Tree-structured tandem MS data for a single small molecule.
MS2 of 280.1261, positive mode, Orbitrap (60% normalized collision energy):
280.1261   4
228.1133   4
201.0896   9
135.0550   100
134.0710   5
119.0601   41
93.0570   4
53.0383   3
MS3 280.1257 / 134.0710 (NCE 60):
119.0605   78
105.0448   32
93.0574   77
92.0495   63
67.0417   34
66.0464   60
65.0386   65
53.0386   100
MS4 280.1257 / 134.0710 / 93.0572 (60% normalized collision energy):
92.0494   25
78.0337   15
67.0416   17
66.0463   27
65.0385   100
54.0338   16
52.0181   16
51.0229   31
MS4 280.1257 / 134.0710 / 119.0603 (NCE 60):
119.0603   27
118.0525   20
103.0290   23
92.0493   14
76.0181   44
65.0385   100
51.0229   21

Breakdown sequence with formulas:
C14H16F2N3O+, minus C7H8F2O gives C7H8N3+, minus CHN2 gives C6H7N+
C14H16F2N3O+, minus C7H8F2O gives C7H8N3+, minus HN gives C7H7N2+
Adduct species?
[M+H]+
Elemental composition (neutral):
C14H15F2N3O
Annotated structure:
c1(-c2noc(C3(C(F)F)CCCC3)n2)cncc(C)c1
